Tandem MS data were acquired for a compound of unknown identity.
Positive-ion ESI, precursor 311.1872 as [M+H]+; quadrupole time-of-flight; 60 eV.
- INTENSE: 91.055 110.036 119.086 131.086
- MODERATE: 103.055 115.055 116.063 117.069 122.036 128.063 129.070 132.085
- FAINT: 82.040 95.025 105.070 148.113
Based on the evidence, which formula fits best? C18H22N4O. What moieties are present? urea, benzene ring, pyrazole. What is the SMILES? O=C(Nc1cnn(CC2CC2)c1)N1CCc2ccccc2CC1.
